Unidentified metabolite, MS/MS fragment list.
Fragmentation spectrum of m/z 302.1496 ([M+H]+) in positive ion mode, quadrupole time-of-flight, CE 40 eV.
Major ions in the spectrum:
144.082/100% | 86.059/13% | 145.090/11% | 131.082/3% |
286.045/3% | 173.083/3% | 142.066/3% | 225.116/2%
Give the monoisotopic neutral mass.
301.1426
Deduce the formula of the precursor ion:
C16H20N3O3+
Major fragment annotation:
145.090 C10H11N+, 144.082 C10H10N+, 131.082 C5H11N2O2+, 86.059 C4H8NO+
Looking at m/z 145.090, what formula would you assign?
C10H11N+
What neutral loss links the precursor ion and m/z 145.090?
C6H9N2O3
Based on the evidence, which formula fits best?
C16H19N3O3
Hydrogen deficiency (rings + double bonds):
9
Functional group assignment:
amide, benzene ring, indole
Translate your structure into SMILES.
Cc1ccc2c(CC(=O)NC3(C(N)=O)CCOC3)c[nH]c2c1
